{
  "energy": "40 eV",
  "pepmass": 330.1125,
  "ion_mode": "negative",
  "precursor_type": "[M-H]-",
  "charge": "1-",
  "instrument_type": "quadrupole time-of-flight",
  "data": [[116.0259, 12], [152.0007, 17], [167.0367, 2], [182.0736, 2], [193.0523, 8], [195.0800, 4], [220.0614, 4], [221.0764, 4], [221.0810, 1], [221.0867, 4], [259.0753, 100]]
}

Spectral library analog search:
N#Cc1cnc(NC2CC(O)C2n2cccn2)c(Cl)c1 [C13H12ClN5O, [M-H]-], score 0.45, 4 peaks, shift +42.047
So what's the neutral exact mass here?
331.1200
Elemental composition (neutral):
C16H18ClN5O
Can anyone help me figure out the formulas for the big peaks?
259.0753 C13H12ClN4-, 152.0007 C6H3ClN3-, 116.0259 C6H2N3-
Propose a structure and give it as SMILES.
CCc1nnc(CC2CCC(Nc3ncc(C#N)cc3Cl)C2)o1
